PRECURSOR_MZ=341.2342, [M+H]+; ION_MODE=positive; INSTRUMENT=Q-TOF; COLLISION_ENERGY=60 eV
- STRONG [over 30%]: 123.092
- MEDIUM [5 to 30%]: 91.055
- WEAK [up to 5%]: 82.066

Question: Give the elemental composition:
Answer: C20H28N4O
Question: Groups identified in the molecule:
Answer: amide, tertiary amine, benzene ring, pyrrolidine, pyrazole
Question: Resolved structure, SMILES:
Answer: Cc1nn(C)c(C)c1CNC(=O)C1CN(Cc2ccccc2)CC1C
